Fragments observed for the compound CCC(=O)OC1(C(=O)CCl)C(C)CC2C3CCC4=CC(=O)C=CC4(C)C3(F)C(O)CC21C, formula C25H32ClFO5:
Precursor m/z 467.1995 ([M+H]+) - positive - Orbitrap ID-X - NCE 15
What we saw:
Large, > 30 %: [147.080 185.073 187.075 263.143 278.167 279.174 355.146 373.157]
Medium, 5–30 %: [171.057 171.080 185.096 213.128 253.158 277.159 286.227 291.174 301.159 319.169 327.151 337.135]
